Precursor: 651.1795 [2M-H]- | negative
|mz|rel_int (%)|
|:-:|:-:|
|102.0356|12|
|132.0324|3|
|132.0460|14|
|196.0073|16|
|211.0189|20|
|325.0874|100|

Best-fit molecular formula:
C14H18N2O5S
What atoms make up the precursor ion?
C28H35N4O10S2-
Suggested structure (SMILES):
COc1cc(C#N)ccc1S(=O)(=O)NC(CC(C)C)C(=O)O
MS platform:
Bruker timsTOF Pro 2
Collision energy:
20/40/60 eV combined
CCS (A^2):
238.7
